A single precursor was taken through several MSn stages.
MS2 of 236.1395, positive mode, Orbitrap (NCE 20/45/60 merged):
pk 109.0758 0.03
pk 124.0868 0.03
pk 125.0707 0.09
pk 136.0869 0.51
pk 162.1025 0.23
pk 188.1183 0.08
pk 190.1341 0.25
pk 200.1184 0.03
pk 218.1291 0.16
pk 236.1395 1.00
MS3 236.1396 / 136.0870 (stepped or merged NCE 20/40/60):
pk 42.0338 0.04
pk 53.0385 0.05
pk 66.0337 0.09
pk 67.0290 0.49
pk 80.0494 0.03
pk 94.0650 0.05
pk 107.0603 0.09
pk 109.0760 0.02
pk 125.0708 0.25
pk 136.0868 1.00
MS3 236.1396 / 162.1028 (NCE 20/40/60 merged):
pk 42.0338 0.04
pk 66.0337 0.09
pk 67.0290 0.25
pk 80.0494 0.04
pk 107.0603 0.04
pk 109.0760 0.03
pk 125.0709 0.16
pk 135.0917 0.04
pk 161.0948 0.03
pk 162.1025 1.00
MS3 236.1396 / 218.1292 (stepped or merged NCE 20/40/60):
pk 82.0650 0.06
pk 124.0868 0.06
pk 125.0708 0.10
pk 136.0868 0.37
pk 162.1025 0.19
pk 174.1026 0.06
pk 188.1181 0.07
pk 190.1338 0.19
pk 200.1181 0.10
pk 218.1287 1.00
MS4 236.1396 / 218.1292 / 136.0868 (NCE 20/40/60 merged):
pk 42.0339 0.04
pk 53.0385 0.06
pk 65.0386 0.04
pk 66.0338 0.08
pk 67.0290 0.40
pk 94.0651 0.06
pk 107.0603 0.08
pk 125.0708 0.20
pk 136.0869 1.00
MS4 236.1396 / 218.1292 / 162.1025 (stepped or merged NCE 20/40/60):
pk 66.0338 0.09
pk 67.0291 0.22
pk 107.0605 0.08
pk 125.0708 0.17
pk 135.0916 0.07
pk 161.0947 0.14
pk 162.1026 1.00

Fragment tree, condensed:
C12H18N3O2+, minus C5H8O2 gives C7H10N3+
C12H18N3O2+, minus C3H6O2 gives C9H12N3+
C12H18N3O2+, minus H2O gives C12H16N3O+, minus C5H6O gives C7H10N3+
C12H18N3O2+, minus H2O gives C12H16N3O+, minus C3H4O gives C9H12N3+
1. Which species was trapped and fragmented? [M+H]+
2. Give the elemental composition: C12H17N3O2
3. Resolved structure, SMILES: Cc1cc(C)nc(N2CCC(C(=O)O)CC2)n1
